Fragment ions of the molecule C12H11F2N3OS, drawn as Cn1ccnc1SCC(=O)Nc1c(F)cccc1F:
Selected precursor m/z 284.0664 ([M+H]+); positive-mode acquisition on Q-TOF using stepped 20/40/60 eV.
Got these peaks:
peak_mz = { 71.990,82.052,83.060,95.060,113.017,127.033,155.028,284.067 };
ab = { 10,14,15,16,18,64,100,33 };
annotation = ["C2H2NS+","C4H6N2+","C4H7N2+","","C4H5N2S+","C5H7N2S+","C6H7N2OS+","C12H12F2N3OS+"]
